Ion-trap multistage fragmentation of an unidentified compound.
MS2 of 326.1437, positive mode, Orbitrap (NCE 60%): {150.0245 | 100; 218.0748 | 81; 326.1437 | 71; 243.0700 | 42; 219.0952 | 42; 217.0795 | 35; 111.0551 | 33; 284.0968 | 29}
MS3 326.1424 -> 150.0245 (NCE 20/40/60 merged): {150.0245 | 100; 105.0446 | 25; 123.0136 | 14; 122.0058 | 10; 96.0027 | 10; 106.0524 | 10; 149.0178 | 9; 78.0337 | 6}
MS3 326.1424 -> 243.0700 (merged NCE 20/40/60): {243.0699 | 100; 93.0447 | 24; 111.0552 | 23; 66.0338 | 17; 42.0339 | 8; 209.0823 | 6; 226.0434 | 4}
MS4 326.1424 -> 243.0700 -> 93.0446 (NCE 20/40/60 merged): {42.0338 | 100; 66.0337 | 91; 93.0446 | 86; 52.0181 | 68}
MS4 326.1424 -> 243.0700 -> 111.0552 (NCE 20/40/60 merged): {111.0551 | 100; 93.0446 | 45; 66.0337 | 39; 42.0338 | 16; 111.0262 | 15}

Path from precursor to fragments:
C17H20N5S+ -(C10H14N3)-> C7H6N2S+
Question: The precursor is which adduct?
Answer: [M+H]+
Question: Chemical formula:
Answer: C17H19N5S
Question: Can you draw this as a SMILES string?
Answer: Cc1nc(NCc2cnccn2)c2c3c(sc2n1)CC(C)CC3
